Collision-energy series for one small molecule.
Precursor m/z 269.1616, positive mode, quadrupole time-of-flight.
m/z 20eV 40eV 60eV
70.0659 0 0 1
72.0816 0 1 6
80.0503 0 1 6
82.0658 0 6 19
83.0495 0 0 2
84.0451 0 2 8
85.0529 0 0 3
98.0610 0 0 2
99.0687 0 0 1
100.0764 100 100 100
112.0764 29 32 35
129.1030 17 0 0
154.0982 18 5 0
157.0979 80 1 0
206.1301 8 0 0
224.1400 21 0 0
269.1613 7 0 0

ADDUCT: [M+H]+
FRAGMENTS: 224.1400 C11H18N3O2+; 157.0979 C7H13N2O2+; 154.0982 C7H12N3O+; 129.1030 C6H13N2O+; 112.0764 C6H10NO+; 100.0764 C5H10NO+; 82.0658 C5H8N+
FORMULA: C12H20N4O3
SMILES: CCCc1nc(CN2CCOC(C)C2C(N)=O)no1
NAME: (2R,3S)-2-methyl-4-[(5-propyl-1,2,4-oxadiazol-3-yl)methyl]morpholine-3-carboxamide
